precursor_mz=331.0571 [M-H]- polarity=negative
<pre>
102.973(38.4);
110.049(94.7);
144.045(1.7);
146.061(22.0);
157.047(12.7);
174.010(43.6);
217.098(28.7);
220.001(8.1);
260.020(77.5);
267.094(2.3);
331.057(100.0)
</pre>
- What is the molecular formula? C13H14F2N2O4S
- Assign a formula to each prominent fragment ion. 174.010 C5H6N2O3S-, 157.047 C8H7F2O-, 110.049 C5H6N2O-
- Groups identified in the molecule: sulfone; benzene ring
- Structure, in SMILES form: CCc1nnc(CS(=O)(=O)Cc2cccc(OC(F)F)c2)o1
- Instrument: Bruker timsTOF Pro 2
- Collision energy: stepped 20/40/60 eV
- CCS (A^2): 164.3
